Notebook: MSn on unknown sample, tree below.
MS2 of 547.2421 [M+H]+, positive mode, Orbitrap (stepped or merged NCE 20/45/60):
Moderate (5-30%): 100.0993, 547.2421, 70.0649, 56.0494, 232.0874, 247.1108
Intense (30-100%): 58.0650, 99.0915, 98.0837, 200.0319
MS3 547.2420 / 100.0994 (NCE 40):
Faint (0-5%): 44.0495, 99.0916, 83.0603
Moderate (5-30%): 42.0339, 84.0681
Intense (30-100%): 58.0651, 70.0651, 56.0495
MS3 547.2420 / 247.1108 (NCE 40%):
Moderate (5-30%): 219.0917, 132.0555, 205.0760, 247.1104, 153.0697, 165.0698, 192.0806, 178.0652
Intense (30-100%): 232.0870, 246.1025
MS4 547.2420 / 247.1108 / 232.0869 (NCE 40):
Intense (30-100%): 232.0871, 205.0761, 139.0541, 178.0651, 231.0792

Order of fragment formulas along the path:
C30H30F3N6O+, minus C25H18F3N4O gives C5H12N2+
Question: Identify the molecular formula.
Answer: C30H29F3N6O
Question: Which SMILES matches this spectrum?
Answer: CCc1ccc(C(=O)Nc2cc(CN3CCN(C)CC3)cc(C(F)(F)F)c2)cc1C#Cc1cnc2ccnn2c1
